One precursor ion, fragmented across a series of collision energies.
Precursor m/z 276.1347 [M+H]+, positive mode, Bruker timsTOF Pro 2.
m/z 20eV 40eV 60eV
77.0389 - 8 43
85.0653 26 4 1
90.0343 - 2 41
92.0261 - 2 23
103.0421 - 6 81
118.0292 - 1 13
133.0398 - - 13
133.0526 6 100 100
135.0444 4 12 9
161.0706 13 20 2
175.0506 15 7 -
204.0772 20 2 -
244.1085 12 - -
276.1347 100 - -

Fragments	244.1085 C13H14N3O2+, 204.0772 C10H10N3O2+, 175.0506 C9H7N2O2+, 133.0398 C7H5N2O+, 92.0261 C4H2N3+, 85.0653 C5H9O+, 77.0389 C6H5+
Formula	C14H17N3O3
Smiles	COc1ccc(-c2nnc(N3CC(C)(OC)C3)o2)cc1
Name	2-(3-methoxy-3-methylazetidin-1-yl)-5-(4-methoxyphenyl)-1,3,4-oxadiazole
